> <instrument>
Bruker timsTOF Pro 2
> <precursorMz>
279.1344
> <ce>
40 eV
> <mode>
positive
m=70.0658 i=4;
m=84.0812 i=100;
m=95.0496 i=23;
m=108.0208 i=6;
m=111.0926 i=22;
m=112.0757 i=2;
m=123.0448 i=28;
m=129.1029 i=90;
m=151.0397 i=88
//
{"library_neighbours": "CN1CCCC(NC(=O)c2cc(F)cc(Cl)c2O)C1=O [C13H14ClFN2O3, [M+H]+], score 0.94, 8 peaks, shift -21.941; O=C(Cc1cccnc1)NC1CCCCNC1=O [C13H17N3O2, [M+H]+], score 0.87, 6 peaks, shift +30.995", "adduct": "[M+H]+", "candidate_formulas": "C14H24ClFS (0.0 ppm), C14H18N2O4 (+1.7 ppm), C7H15F5N6 (-2.6 ppm), C15H14N6 (-3.1 ppm), C12H15FN6O (-7.2 ppm); 19 CHNOPSFCl formulas within 10 ppm", "formula": "C14H18N2O4", "fragments": "151.0397 C8H7O3+; 129.1029 C6H13N2O+; 84.0812 C5H10N+", "diagnostic_ions": "84.0812 = tetrahydropyridinium (piperidine type)", "smiles": "O=C(NC1CCCN(C)C1=O)c1cc(OC)ccc1O", "name": "2-hydroxy-5-methoxy-N-(1-methyl-2-oxopiperidin-3-yl)benzamide"}
